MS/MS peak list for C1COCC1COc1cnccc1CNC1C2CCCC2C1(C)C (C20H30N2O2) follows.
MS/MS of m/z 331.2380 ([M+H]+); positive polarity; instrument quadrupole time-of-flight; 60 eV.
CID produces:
123.117 28 C9H15+
108.045 174 C6H6NO+
95.086 104 C7H11+
93.070 26 C7H9+
81.071 999 C6H9+
80.050 80 C5H6N+
79.055 403 C6H7+
77.039 70 C6H5+
69.071 109 C5H9+
67.055 173 C5H7+
65.040 48 C5H5+
CCS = 178.8
